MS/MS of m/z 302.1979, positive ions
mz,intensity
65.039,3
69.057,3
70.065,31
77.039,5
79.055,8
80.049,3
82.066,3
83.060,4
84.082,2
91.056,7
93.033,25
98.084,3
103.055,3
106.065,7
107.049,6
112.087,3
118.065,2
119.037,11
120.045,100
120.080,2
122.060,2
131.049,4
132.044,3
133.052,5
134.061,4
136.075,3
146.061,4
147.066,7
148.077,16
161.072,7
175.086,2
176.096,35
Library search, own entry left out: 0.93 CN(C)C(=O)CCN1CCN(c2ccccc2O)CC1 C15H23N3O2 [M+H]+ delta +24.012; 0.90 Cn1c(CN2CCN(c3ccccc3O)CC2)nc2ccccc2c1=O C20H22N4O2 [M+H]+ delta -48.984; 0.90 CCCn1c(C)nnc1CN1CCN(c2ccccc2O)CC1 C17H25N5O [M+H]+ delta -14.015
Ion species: [M+H]+
Computed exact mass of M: 301.1903
Best-fit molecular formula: C16H23N5O
Write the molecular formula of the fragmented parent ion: C16H24N5O+
Can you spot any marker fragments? 77.039 = phenyl
Connectivity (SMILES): CCc1nnc(CN2CCN(c3ccccc3O)CC2)n1C
Instrument: Bruker timsTOF Pro 2
Which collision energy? 60 eV
CCS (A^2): 169.8
